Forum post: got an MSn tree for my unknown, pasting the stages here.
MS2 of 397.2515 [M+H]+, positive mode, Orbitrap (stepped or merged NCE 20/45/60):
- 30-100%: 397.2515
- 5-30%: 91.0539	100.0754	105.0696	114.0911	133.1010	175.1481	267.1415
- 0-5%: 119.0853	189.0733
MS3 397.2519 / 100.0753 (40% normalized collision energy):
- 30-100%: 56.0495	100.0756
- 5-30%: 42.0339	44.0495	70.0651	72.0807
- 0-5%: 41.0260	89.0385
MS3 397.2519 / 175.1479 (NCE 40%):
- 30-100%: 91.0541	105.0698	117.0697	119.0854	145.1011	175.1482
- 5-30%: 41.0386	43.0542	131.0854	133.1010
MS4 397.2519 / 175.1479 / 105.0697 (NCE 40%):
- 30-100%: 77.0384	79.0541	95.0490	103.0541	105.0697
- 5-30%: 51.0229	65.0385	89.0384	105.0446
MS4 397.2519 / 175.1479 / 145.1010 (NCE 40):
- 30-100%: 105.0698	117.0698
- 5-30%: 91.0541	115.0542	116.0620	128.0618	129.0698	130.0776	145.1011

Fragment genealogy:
C21H37N2O3S+, minus C16H27NO2S gives C5H10NO+
- Provide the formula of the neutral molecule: C21H36N2O3S
- Give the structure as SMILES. CC(C)c1cc(C(C)C)c(S(=O)(=O)NCCN2CCOCC2)c(C(C)C)c1
- Putative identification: 2,4,6-triisopropyl-N-[2-(4-morpholinyl)ethyl]benzenesulfonamide
